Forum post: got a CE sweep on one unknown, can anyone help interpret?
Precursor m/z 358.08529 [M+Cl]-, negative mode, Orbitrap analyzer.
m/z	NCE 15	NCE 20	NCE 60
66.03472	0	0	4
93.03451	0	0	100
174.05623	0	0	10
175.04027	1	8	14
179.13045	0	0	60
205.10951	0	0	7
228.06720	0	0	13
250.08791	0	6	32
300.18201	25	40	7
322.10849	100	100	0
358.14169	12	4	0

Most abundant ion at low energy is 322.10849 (C19H16NO4-); at high energy it is 93.03451 (C6H5O-).
Write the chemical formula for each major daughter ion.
322.10849 C19H16NO4-; 250.08791 C16H12NO2-; 228.06720 C13H10NO3-; 93.03451 C6H5O-
What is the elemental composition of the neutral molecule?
C19H17NO4
SMILES:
o1c(=O)cc(C)c2ccc(NC(=O)C(C)Oc3ccccc3)cc12
